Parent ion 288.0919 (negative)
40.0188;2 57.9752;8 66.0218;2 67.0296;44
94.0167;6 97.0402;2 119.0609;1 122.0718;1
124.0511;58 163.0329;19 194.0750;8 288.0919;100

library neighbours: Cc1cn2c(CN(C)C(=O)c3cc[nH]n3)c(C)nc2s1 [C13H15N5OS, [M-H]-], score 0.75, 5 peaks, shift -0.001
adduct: [M-H]-
formula: C13H15N5OS
rdbe: 9
smiles: N(C)(Cc1c(C)nc2sc(C)cn12)C(=O)c1cn[nH]c1
instrument: Orbitrap ID-X
collision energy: NCE 20/30/60 merged
